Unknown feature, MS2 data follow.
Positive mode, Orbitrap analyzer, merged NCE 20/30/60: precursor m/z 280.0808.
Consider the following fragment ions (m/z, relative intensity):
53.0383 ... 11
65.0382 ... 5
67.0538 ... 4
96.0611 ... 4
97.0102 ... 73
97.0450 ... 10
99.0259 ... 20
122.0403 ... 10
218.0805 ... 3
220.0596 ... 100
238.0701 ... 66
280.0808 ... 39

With [M+H-H2O]+ as the ion type, we get M = 280.0808 + 17.0033 = 297.0841.
Allowing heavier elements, C12H16BNO5S fits at -0.5 ppm (RDBE 6).
Explaining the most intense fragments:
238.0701 C10H13BNO3S+, loss of C2H2O
220.0596 C10H11BNO2S+, loss of acetic acid (C2H4O2)
99.0259 C5H7S+, loss of C7H8BNO4
97.0102 C5H5S+, loss of C7H10BNO4
53.0383 C4H5+, loss of C8H10BNO4S
Taken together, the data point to Vaborbactam (C12H16BNO5S; O=C(O)CC1CCC(NC(=O)Cc2cccs2)B(O)O1).
